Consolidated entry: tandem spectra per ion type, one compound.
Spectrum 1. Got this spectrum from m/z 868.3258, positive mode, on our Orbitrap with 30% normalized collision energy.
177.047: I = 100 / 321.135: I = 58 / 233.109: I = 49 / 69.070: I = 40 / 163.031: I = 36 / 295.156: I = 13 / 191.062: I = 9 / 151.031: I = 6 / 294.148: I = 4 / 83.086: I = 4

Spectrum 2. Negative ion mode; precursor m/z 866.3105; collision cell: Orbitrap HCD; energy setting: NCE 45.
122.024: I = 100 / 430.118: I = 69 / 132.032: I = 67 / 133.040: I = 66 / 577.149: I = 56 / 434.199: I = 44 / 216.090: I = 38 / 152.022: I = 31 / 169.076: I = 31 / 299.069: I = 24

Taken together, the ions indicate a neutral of 867.3185 from 868.3258 as [M+H]+, 867.3178 from 866.3105 as [M-H]-.
1. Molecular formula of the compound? C45H50ClN7O7S
2. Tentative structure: CC1(C)CCC(CN2CCN(c3ccc(C(=O)NS(=O)(=O)c4ccc(NCC5CCOCC5)c([N+](=O)[O-])c4)c(Oc4cnc5[nH]ccc5c4)c3)CC2)=C(c2ccc(Cl)cc2)C1
3. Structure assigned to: Venetoclax
